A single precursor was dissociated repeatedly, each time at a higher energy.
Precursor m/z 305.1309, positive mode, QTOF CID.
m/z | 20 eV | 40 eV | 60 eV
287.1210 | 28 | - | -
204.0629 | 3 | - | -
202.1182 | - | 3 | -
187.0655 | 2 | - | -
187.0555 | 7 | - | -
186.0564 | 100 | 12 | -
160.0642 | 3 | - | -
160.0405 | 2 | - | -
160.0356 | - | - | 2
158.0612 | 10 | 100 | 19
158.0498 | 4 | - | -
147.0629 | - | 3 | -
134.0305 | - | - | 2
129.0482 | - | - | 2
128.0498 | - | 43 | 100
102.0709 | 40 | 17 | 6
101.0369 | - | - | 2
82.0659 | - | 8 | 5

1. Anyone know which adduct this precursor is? [M+H]+
2. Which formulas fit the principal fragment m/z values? 128.0498 C9H6N+, 102.0709 C5H9FN+
3. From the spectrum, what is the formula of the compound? C16H17FN2O3
4. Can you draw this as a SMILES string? O=C(Cn1ccc2ccccc2c1=O)N1CC(F)CC1CO
